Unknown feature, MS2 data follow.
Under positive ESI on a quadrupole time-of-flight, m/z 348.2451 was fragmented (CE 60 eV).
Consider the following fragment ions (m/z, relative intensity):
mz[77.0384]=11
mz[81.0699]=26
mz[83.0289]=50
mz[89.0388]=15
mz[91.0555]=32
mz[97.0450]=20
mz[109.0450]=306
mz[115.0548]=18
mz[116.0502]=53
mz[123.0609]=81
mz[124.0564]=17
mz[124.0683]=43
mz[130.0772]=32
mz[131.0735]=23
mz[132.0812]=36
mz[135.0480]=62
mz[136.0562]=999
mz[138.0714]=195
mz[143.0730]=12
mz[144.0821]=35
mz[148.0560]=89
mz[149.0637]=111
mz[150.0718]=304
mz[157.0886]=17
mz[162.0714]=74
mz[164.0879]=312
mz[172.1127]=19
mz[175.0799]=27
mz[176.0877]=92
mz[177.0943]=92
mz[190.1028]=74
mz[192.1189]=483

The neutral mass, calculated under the [M+H]+ assumption, is 348.2451 - 1.0073 = 347.2378 Da.
Formula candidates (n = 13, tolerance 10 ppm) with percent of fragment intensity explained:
C20H30FN3O +1.5 ppm, 100%
C10H28F3N9O +2.7 ppm, 9%
C13H27F2N9 +6.0 ppm, 30%
C15H33N5O2S +6.7 ppm, 78%
C17H34FN3OS -8.2 ppm, 9%
Only C20H30FN3O explains m/z 109.0450, assigning it to C7H6F+; C15H33N5O2S does not.
Since C20H30FN3O explains more fragment intensity than any rival, it was chosen (+1.5 ppm, RDBE 7).
Formulas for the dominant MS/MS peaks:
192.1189 C12H15FN+, loss of C8H16N2O
164.0879 C10H11FN+, loss of C10H20N2O
150.0718 C9H9FN+, loss of C11H22N2O
136.0562 C8H7FN+, loss of C12H24N2O
109.0450 C7H6F+, loss of C13H25N3O; fluorobenzyl
The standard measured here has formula C20H30FN3O and structure CC(=O)NC1CCC(NC2CCCN(c3cc(C)ccc3F)C2)CC1.
